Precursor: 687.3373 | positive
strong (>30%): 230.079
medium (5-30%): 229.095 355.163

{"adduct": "[2M+Na]+", "formula": "C18H24N2O4", "fragments": "355.163 C18H24N2NaO4+; 230.079 C11H13NNaO3+; 229.095 C11H14N2NaO2+", "rdbe": "8", "smiles": "Cc1ccccc1C(=O)NCCC(=O)NC1(C(=O)O)CCCCC1", "instrument": "Bruker timsTOF Pro 2", "collision_energy": "60 eV", "ccs": "254.6"}
